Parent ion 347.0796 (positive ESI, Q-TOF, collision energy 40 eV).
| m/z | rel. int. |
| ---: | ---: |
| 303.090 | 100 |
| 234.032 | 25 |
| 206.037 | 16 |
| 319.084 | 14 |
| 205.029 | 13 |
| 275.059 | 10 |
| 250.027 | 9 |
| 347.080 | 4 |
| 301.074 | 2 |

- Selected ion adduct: [M+Na]+
- Major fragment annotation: 319.084 C12H16N4NaO3S+, 303.090 C12H16N4NaO2S+, 275.059 C12H11N4O2S+, 206.037 C7H9N3NaOS+
- What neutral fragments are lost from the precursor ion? CO (carbon monoxide) to 319.084; CO2 (carbon dioxide) to 303.090
- Candidate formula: C13H16N4O4S
- Rings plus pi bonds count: 8
- Substructures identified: carboxylic acid; sulfonamide; pyridine; imidazole
- Can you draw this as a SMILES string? Cc1nc(S(=O)(=O)NCCc2cccc(C(=O)O)n2)cn1C
- Putative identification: 6-[2-(1,2-dimethyl-1H-imidazole-4-sulfonamido)ethyl]pyridine-2-carboxylic acid
